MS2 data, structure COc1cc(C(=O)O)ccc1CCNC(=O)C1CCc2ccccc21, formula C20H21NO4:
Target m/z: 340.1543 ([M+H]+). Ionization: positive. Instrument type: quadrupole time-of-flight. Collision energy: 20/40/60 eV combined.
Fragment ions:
91.055 9 C7H7+
105.071 9 C8H9+
115.055 19 C9H7+
117.071 100 C9H9+
161.060 10 C10H9O2+
179.071 34 C10H11O3+
196.097 30 C10H14NO3+
340.155 17 C20H22NO4+
